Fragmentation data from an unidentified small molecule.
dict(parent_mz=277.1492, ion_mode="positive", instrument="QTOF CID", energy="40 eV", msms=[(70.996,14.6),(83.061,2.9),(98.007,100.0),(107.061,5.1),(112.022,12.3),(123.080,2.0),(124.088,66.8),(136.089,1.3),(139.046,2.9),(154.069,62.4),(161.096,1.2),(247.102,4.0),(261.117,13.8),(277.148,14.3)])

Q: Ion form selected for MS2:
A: [M+H]+
Q: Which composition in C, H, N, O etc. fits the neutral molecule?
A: C14H20N4S
Q: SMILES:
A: Cc1cc(NCc2csc(C(C)(C)C)n2)nc(C)n1
